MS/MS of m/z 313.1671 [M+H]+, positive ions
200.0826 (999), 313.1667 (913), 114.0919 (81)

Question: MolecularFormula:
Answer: C17H20N4O2
Question: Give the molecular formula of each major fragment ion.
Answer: 200.0826 C11H10N3O+; 114.0919 C6H12NO+
Question: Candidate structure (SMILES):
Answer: Cc1c(NC(=O)N2C3CCC2COC3)cnn1-c1ccccc1
Question: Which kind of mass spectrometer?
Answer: Bruker timsTOF Pro 2
Question: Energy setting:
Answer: 20 eV
Question: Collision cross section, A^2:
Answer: 180.7
